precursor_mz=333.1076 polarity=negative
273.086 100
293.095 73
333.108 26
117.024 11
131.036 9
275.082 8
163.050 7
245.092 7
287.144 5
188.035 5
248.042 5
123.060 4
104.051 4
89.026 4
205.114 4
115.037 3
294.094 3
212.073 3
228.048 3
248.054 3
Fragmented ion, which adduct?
[M-H]-
How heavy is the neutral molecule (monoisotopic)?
334.1140
Candidate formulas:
C15H13F3N6 (-1.5 ppm), C14H17F3N2O4 (+2.5 ppm), C10H24Cl2N4O4 (-7.7 ppm); 77 CHNOPSFCl formulas within 10 ppm
Molecular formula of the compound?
C14H17F3N2O4
Formula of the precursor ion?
C14H16F3N2O4-
Major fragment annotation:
293.095 C14H14FN2O4-; 275.082 C14H12FN2O3-; 273.086 C12H12F3N2O2-
Predicted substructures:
amide; alcohol; pyrrolidine; furan; trifluoromethyl
Structural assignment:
CCc1occ(C(F)(F)F)c1C(=O)N1CC(O)C(CC(N)=O)C1
Compound:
rac-2-[(3R,4S)-1-[2-ethyl-4-(trifluoromethyl)furan-3-carbonyl]-4-hydroxypyrrolidin-3-yl]acetamide
Instrument:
Bruker timsTOF Pro 2
Which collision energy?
20/40/60 eV combined
CCS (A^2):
175.1
